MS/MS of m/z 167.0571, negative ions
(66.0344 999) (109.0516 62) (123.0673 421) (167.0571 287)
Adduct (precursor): [M-H]-
Which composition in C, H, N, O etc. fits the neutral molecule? C6H8N4O2
What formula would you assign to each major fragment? 123.0673 C5H7N4-; 109.0516 C4H5N4-
List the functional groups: carboxylic acid
Identify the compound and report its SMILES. O=C(O)Cn1nnnc1C1CC1
Instrument: Orbitrap ID-X
Energy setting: 15% (normalized)
